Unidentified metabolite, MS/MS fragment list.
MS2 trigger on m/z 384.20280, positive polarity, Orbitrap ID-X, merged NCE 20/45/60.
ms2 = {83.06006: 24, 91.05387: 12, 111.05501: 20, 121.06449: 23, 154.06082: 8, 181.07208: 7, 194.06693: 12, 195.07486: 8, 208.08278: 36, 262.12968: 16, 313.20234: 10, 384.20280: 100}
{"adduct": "[M+H]+", "neutral_mass": "383.1957", "precursor_ion": "C20H26N5O3+", "fragments": "262.12968 C12H16N5O2+; 208.08278 C8H10N5O2+; 121.06449 C8H9O+", "diagnostic_ions": "91.05387 = benzyl/tropylium", "formula": "C20H25N5O3", "rdbe": "11", "groups": "methoxy; aniline nitrogen; benzene ring; piperidine; imidazole; pyrimidine", "smiles": "COc1ccccc1CC1CCN(c2nc3c(c(=O)[nH]c(=O)n3C)n2C)CC1"}
